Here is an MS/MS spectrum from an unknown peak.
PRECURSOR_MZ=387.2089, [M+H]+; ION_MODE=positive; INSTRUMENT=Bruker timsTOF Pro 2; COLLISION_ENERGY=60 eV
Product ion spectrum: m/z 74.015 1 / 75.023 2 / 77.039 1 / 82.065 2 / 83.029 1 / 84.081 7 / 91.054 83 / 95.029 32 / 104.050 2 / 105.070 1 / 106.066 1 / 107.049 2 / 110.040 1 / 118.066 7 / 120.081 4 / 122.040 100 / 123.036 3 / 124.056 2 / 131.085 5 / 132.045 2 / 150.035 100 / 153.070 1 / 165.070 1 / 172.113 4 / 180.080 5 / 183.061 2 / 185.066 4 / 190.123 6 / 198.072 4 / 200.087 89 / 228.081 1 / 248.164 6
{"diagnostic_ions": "91.054 = benzyl/tropylium; 84.081 = tetrahydropyridinium (piperidine type)", "formula": "C22H27FN2O3", "rdbe": "10", "groups": "amide; alcohol; tertiary amine; benzene ring; piperidine; aryl fluoride", "smiles": "O=C(Nc1ccc(F)cc1)C(c1ccccc1)N1CCC(OCCCO)CC1", "name": "N-(4-fluorophenyl)-2-[4-(3-hydroxypropoxy)piperidin-1-yl]-2-phenylacetamide"}
